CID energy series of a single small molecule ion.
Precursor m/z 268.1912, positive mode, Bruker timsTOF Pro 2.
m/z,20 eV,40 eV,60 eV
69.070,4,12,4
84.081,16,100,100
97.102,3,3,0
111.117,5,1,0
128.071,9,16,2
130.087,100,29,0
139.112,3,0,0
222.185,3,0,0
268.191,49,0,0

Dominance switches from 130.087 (C6H12NO2+) to 84.081 (C5H10N+) across the collision energy range.
Question: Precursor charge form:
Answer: [M+H-H2O]+
Question: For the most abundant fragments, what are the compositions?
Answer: 130.087 C6H12NO2+; 128.071 C6H10NO2+; 84.081 C5H10N+; 69.070 C5H9+
Question: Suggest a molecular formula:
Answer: C15H27NO4
Question: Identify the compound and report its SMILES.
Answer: C1CCN(C(=O)CC(O)(CCC)CCC)C(C(=O)O)C1
Question: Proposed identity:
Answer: (2R)-1-(3-hydroxy-3-propylhexanoyl)piperidine-2-carboxylic acid
